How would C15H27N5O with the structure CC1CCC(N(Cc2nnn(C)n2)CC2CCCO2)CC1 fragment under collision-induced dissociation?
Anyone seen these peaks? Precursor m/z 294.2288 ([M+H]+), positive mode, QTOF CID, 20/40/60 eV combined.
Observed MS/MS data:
{"MZ": [67.0553, 69.0453, 70.0658, 84.0814, 85.0515, 85.0655, 97.1020, 102.0920, 114.0779, 114.0918, 196.1702, 198.1355, 198.1859, 210.1851, 294.2296], "int": [3, 2, 5, 4, 8, 22, 5, 21, 9, 15, 2, 95, 30, 14, 100]}
Ion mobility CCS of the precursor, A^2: 172.8
